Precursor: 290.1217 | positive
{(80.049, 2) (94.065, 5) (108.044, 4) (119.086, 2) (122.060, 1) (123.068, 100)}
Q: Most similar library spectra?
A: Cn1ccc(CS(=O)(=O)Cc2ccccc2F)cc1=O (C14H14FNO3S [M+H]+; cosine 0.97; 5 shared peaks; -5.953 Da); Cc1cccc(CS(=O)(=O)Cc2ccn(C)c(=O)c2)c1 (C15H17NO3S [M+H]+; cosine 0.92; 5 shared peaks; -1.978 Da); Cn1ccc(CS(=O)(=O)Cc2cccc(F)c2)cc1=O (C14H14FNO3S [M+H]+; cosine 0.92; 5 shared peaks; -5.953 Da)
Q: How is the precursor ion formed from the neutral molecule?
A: [M+H]+
Q: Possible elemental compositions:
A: C14H13F2N5 (+1.8 ppm), C7H21FN5O2PS (+2.3 ppm), C16H19NO2S (+2.7 ppm), C11H20ClN5S (+5.6 ppm); 28 CHNOPSFCl formulas within 10 ppm
Q: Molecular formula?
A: C16H19NO2S
Q: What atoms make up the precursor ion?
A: C16H20NO2S+
Q: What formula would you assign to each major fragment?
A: 123.068 C7H9NO+; 108.044 C6H6NO+; 94.065 C6H8N+
Q: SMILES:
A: Cc1cc(C)cc(CS(=O)Cc2ccn(C)c(=O)c2)c1
Q: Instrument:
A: Bruker timsTOF Pro 2
Q: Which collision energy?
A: 40 eV
Q: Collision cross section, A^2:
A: 164.5
